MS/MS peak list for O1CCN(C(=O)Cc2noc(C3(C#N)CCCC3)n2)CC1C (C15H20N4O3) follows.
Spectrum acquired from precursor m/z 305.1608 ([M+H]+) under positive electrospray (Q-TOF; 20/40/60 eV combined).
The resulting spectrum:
peak_mz   Rel. Int.
67.054    0.07
84.081    0.14
94.065    0.08
102.092   0.41
112.076   0.05
128.071   0.06
139.087   0.23
176.082   0.17
247.119   0.27
248.104   0.05
287.150   0.22
305.161   1.00
